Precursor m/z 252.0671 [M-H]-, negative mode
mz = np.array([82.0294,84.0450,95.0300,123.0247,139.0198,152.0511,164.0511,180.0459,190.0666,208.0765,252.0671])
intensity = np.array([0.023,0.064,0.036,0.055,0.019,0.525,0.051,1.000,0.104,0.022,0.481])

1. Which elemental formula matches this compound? C12H12FNO4
2. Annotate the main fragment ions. 190.0666 C11H9FNO-, 123.0247 C7H4FO-, 95.0300 C6H4F-, 84.0450 C4H6NO-
3. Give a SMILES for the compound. O=C(O)C1CC(O)CN1C(=O)c1ccc(F)cc1
4. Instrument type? Orbitrap ID-X
5. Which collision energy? 20% (normalized)
